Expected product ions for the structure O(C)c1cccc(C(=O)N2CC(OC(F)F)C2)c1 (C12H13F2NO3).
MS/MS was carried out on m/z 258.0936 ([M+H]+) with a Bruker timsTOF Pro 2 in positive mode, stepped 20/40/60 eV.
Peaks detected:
135.0445 (100, C8H7O2+), 258.0942 (70, C12H14F2NO3+), 77.0392 (32, C3H6FO+), 107.0497 (29, C7H7O+), 92.0263 (23), 150.0367 (3, C5H6F2NO2+), 79.0548 (2, C6H7+), 102.0355 (2, C4H5FNO+)
Collision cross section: 155.4
